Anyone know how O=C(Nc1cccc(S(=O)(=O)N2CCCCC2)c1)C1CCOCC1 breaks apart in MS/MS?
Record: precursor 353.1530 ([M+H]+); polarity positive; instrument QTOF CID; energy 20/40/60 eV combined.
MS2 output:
intense (30-100%) | 84.0808 [C5H10N+], 85.0648 [C5H9O+], 113.0600 [C6H9O2+], 241.1011 [C11H17N2O2S+], 353.1532 [C17H25N2O4S+]
moderate (5-30%) | 67.0544 [C5H7+], 92.0498 [C6H6N+], 121.0653, 204.1027 [C12H14NO2+], 243.0991
faint (0-5%) | 70.0653 [C4H8N+], 120.0445 [C7H6NO+], 143.0737 [C10H9N+], 160.0763 [C10H10NO+], 239.0849 [C11H15N2O2S+], 335.1433 [C17H23N2O3S+]
CCS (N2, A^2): 185.2
